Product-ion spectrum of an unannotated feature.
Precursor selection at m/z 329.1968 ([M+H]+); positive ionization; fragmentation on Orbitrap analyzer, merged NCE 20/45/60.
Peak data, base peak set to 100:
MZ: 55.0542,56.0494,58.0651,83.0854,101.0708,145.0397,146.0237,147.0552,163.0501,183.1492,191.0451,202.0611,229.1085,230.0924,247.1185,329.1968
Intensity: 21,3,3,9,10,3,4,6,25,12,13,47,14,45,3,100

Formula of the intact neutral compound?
C18H24N4O2
Resolved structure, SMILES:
O=C(NCCCNC1CCCCC1)c1nc(=O)c2ccccc2[nH]1
